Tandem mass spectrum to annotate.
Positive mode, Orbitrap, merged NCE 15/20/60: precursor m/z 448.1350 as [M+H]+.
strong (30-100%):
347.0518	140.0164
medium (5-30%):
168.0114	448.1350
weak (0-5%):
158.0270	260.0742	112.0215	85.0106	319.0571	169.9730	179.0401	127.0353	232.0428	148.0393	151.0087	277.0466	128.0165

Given [M+H]+, one obtains M = 448.1350 - 1.0073 = 447.1277 Da.
With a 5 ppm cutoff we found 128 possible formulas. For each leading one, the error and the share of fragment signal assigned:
C16H26ClN7O2S2 -0.2 ppm, 97%
C20H27ClFNO5S -1.2 ppm, 98%
C14H22FN9O3S2 +1.4 ppm, 98%
C13H21N9O7S -1.7 ppm, 99%
C21H25N3O4S2 -2.1 ppm, 99%
The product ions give C21H25N3O4S2 and C13H21N9O7S the same support; formula: C21H25N3O4S2 (-2.1 ppm, RDBE 11).
So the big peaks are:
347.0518 C16H15N2O3S2+, loss of C5H11NO
158.0270 C6H8NO2S+, loss of C15H18N2O2S
140.0164 C6H6NOS+, loss of C15H20N2O3S
112.0215 C5H6NS+, loss of C16H20N2O4S
Parts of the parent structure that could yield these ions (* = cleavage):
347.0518 *C(=O)CSc1nc2c(c(=O)n1-c1ccc(OCC)cc1)SCC2
Spectrum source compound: CCOc1ccc(-n2c(SCC(=O)NCC3CCCO3)nc3c(c2=O)SCC3)cc1, C21H25N3O4S2.
Because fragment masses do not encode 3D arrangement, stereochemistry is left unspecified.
